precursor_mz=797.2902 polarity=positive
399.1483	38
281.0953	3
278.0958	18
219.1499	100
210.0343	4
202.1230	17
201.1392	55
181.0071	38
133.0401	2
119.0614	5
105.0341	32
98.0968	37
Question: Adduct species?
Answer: [2M+H]+
Question: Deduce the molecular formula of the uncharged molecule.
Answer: C20H22N4O3S
Question: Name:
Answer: N-[(1-{1H-pyrrolo[2,3-b]pyridine-3-sulfonyl}piperidin-2-yl)methyl]benzamide
Question: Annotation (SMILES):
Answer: O=C(NCC1CCCCN1S(=O)(=O)c1c[nH]c2ncccc12)c1ccccc1
Question: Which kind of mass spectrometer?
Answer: Bruker timsTOF Pro 2
Question: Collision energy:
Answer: 60 eV
Question: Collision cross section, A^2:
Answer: 267.1
